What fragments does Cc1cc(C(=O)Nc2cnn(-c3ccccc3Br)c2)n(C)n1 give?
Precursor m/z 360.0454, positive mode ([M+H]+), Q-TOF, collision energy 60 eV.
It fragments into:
185.0578=7 (C10H7N3O+)
181.9601=99
158.0488=6
157.0635=4
156.0562=7 (C9H6N3+)
154.9491=63 (C6H4Br+)
130.0531=15
123.0557=100 (C6H7N2O+)
109.0405=7 (C5H5N2O+)
104.0498=5
103.0419=5
102.0342=7
97.0769=47 (C5H9N2+)
82.0530=8 (C4H6N2+)
CCS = 173.4
